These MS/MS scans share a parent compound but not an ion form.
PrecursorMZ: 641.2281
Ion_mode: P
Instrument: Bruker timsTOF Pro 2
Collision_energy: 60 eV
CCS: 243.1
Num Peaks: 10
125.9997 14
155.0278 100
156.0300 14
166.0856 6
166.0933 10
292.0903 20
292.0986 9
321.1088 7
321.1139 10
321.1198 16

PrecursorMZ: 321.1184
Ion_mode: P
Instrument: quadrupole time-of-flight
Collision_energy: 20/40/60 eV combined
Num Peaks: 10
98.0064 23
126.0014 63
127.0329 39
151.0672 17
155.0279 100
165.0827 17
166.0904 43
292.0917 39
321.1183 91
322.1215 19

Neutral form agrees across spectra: 320.1104 from 641.2281 as [2M+H]+, 320.1111 from 321.1184 as [M+H]+.
Question: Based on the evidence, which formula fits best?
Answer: C15H17FN4OS
Question: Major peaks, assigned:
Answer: from the [M+H]+ precursor, 292.0917 C14H15FN3OS+; 166.0904 C9H11FN2+; 155.0279 C6H7N2OS+; 127.0329 C5H7N2S+; 126.0014 C5H4NOS+
Question: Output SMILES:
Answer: CN1CCN(C(=O)c2csc(CCN)n2)c2ccc(F)cc21
Question: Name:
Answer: 2-[4-(6-fluoro-4-methyl-1,2,3,4-tetrahydroquinoxaline-1-carbonyl)-1,3-thiazol-2-yl]ethan-1-amine
